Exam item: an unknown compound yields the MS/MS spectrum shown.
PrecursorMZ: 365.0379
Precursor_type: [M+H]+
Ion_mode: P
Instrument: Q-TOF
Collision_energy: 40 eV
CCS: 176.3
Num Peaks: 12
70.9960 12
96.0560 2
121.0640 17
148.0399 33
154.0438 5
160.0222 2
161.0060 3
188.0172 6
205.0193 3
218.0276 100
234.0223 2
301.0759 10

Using [M+H]+, the arithmetic 365.0379 - 1.0073 gives 364.0306 Da for M.
How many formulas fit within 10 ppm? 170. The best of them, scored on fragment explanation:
C12H6F2N8O2S +1.0 ppm, 100%
C11H13FN4O5S2 -1.4 ppm, 100%
C14H12N4O4S2 +1.7 ppm, 100%
Tied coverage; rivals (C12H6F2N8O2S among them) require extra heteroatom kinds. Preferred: C14H12N4O4S2, +1.7 ppm, RDBE 11.
Breaking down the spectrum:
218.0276 C11H8NO2S+, loss of C3H5N3O2S
188.0172 C10H6NOS+, loss of C4H7N3O3S
Likely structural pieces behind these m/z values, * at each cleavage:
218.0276 *Cc1csc(-c2ccc3c(c2)OCO3)n1
Answer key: 5-{[2-(1,3-dioxaindan-5-yl)-1,3-thiazol-4-yl]methanesulfonyl}-1-methyl-1H-1,2,4-triazole (C14H12N4O4S2); SMILES Cn1ncnc1S(=O)(=O)Cc1csc(-c2ccc3c(c2)OCO3)n1
Heads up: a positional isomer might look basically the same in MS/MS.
